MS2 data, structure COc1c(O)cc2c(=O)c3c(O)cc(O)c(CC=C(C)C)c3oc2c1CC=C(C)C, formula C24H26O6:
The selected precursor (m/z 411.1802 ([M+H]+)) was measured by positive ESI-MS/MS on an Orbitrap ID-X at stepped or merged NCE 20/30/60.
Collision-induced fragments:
(256.0370 4.6); (271.0607 9.8); (284.0323 20.6); (285.0402 3.1); (297.0401 9.4); (299.0557 10.7); (307.0609 5.2); (311.0558 3.5); (325.0713 4.7); (337.1074 9.3); (355.1178 100.0); (411.1812 11.2)
